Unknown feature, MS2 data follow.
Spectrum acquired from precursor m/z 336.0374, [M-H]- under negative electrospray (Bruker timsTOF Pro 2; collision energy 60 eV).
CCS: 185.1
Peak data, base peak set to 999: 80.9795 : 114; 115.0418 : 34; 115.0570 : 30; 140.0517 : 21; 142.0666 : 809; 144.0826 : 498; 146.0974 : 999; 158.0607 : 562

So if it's [M-H]-, the molecule itself is 336.0374 + 1.0073 = 337.0447 Da.
98 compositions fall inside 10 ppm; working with C15H15NO4S2 (+1.3 ppm; RDBE 9).
Assigned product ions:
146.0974 C10H12N-, loss of C5H2O4S2
144.0826 C10H10N-, loss of C5H4O4S2
80.9795 C4HS-, loss of C11H13NO4S
Proposed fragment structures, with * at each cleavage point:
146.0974 *N1CCCc2cc(C)ccc21
144.0826 *N1CCCc2cc(C)ccc21
80.9795 *c1csc(*)c1
Candidate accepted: s1cc(C(=O)O)cc1S(=O)(=O)N1CCCc2cc(C)ccc21, C15H15NO4S2.
